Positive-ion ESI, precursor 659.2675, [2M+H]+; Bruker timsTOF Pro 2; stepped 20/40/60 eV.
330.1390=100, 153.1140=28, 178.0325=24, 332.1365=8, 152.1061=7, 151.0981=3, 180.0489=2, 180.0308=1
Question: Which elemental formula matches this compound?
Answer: C16H19N5OS
Question: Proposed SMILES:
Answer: CCc1nnc2n1CCN(Cc1nc(-c3ccsc3)oc1C)C2
Question: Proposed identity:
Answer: 4-({3-ethyl-5H,6H,7H,8H-[1,2,4]triazolo[4,3-a]pyrazin-7-yl}methyl)-5-methyl-2-(thiophen-3-yl)-1,3-oxazole
